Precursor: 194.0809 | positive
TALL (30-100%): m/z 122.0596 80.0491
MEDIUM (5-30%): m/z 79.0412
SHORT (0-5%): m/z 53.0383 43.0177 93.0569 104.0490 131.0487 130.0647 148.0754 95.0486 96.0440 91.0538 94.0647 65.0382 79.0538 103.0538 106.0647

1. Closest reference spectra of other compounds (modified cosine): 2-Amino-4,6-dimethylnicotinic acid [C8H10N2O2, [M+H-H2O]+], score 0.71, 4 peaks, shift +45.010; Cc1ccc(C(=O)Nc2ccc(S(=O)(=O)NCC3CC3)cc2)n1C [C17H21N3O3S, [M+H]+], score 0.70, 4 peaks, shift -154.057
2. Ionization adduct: [M+H]+
3. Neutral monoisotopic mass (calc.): 193.0739
4. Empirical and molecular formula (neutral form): C10H11NO3
5. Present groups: carboxylic acid, alcohol, pyridine
6. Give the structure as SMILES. O=C(O)C1CC(O)(c2cccnc2)C1
7. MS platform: Orbitrap ID-X
8. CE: NCE 60
